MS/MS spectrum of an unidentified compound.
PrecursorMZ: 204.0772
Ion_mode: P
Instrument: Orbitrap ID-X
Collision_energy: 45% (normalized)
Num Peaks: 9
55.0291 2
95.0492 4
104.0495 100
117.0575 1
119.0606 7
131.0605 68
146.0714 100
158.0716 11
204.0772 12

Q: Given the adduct [M+H]+, what is the neutral mass? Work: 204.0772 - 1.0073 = 203.0699 Da.
There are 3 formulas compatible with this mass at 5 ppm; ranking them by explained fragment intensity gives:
C10H9N3O2 +2.2 ppm, 100%
C7H10FN3O3 -3.4 ppm, 2%
C5H12F3N3S -2.4 ppm, 0%
m/z 146.0714 cannot arise from C7H10FN3O3, but from C10H9N3O2 it is readily C8H8N3+.
C10H9N3O2 was retained as the molecular formula: +2.2 ppm, RDBE 8, best fragment agreement.
The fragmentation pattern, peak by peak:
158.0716 C9H8N3+, loss of formic acid (or H2O + CO) (CH2O2)
146.0714 C8H8N3+, loss of C2H2O2
Assign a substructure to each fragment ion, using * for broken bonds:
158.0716 *Cn1cnc(-c2ccccc2)n1
146.0714 *n1cnc(-c2ccccc2)n1
Final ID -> O=C(O)Cn1cnc(-c2ccccc2)n1 | C10H9N3O2
